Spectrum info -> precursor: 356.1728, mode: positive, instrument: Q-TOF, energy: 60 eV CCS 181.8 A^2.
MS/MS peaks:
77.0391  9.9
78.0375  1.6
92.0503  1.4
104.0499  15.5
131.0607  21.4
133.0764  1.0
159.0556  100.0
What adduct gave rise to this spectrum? [M+H]+. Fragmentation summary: 159.0556 C9H7N2O+; 131.0607 C8H7N2+. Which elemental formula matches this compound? C18H21N5O3. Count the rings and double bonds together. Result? 11. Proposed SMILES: CCn1cc(OC2COCC2NC(=O)c2cnn3ccc(C)cc23)cn1.
